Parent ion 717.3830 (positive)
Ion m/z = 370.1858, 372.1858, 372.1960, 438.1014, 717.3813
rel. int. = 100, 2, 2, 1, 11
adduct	[2M+Na]+
formula	C17H25N5O3
precursor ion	C34H50N10NaO6+
fragments	370.1858 C17H25N5NaO3+
instrument	Bruker timsTOF Pro 2
collision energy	20 eV
ccs	261.4
